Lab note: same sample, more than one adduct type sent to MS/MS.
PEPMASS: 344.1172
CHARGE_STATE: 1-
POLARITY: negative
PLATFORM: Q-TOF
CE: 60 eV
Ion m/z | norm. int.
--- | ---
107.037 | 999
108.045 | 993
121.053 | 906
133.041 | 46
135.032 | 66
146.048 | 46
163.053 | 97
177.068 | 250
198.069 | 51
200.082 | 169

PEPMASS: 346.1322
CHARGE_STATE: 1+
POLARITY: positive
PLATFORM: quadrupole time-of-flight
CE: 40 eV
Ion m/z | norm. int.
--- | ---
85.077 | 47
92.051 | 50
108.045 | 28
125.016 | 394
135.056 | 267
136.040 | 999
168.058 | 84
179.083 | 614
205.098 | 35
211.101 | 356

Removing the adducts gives 345.1245 from 344.1172 as [M-H]-; 345.1249 from 346.1322 as [M+H]+.
1. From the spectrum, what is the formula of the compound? C18H20ClN3O2
2. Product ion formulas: from the [M-H]- precursor, 200.082 C11H10N3O-; 133.041 C7H5N2O-; 108.045 C6H6NO-
3. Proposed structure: c1c(C)[nH]cc(C(=O)N2CCN(Cc3cccc(Cl)c3)CC2)c1=O
